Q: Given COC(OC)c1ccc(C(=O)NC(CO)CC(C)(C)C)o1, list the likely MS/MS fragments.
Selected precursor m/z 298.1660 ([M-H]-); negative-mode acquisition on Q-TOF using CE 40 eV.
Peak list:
m/z 225.064 I 8
m/z 141.056 I 100
m/z 109.030 I 32
m/z 96.082 I 15
m/z 95.014 I 4
m/z 83.014 I 5
m/z 81.034 I 5
m/z 80.051 I 7
CCS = 178.6
